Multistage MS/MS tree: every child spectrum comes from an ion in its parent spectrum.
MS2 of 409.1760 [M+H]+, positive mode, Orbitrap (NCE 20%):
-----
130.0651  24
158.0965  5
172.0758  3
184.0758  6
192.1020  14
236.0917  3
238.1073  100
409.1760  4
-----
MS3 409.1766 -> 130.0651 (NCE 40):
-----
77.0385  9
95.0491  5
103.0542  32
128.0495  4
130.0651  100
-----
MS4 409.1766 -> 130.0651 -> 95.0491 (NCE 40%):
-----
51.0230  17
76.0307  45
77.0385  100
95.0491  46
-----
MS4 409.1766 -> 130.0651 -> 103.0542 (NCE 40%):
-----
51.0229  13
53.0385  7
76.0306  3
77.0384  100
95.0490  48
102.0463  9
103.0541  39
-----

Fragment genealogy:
C23H25N2O5+ -(C14H17NO5)-> C9H8N+ -(CHN)-> C8H7+
Formula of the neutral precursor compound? C23H24N2O5. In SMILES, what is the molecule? COc1cc2c(cc1OC)CN(C(=O)CCc1c[nH]c3ccccc13)C(C(=O)O)C2.
